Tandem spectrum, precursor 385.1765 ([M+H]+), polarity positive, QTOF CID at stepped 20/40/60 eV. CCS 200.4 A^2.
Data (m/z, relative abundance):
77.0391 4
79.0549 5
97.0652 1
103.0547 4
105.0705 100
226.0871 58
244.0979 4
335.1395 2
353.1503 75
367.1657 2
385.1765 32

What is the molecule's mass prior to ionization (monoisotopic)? 384.1685
Any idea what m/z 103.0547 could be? C8H7+
What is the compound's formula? C21H24N2O5
Unsaturation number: 11
Proposed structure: c1(Cn2cccc(C(=O)NCC3(OC)CC(C(=O)O)C3)c2=O)cccc(C)c1
